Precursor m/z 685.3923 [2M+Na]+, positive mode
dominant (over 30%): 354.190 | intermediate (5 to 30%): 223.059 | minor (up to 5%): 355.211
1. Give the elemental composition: C17H25N5O2
2. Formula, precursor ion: C34H50N10NaO4+
3. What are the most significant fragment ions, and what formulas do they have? 354.190 C17H25N5NaO2+, 223.059 C10H8N4NaO+
4. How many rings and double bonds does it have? 8
5. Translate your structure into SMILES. CCC(C)C(C)(O)CNC(=O)Nc1ccnn1Cc1ccccn1
6. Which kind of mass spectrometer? Bruker timsTOF Pro 2
7. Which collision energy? 40 eV
8. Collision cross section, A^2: 256.8
